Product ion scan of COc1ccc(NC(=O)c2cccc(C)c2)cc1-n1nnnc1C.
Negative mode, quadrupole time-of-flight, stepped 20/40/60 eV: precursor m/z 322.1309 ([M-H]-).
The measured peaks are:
- 322.1307, int 66
- 307.1073, int 36
- 279.1014, int 77
- 264.0789, int 45
- 263.1065, int 17
- 253.0980, int 11
- 188.0456, int 7
- 173.0295, int 24
- 172.0513, int 52
- 160.0514, int 100
- 133.0406, int 9
- 119.0258, int 44
